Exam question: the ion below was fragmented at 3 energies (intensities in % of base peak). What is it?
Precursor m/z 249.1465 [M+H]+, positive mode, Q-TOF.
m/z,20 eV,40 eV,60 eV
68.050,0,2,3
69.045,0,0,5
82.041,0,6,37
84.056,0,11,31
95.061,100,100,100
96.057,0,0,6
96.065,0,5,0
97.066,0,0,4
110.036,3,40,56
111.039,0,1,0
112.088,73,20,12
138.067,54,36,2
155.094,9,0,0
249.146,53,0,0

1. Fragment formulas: 138.067 C6H8N3O+, 112.088 C5H10N3+, 110.036 C4H4N3O+, 95.061 C5H7N2+, 84.056 C3H6N3+, 82.041 C3H4N3+
2. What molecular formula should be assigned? C11H16N6O
3. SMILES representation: CCn1ccc(NC(=O)NCCc2cn[nH]c2)n1
